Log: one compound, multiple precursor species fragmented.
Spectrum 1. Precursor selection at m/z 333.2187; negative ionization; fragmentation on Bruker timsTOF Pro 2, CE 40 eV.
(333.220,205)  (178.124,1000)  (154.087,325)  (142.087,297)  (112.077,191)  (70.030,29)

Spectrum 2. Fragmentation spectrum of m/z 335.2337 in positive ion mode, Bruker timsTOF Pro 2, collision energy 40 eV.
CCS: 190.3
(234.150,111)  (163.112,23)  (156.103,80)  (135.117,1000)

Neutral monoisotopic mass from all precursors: 334.2260 from 333.2187 as [M-H]-, 334.2264 from 335.2337 as [M+H]+.
Question: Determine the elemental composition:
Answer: C19H30N2O3
Question: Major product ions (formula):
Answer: from the [M+H]+ precursor, 234.150 C14H20NO2+, 156.103 C8H14NO2+, 135.117 C10H15+
Question: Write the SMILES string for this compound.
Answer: C1C2CC3CC(C2)CC1(C(=O)NCCC(=O)NCC1CCOC1)C3
